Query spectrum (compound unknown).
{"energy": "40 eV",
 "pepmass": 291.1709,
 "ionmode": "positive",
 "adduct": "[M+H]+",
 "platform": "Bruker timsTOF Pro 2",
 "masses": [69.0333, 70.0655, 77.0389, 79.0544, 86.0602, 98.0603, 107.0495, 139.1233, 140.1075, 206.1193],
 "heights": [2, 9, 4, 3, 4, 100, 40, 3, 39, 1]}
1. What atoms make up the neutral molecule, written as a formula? C16H22N2O3
2. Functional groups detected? amide; lactam; phenol; benzene ring
3. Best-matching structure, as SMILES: c1ccc(O)c(CC(=O)NC(C)CCN2CCCC2=O)c1
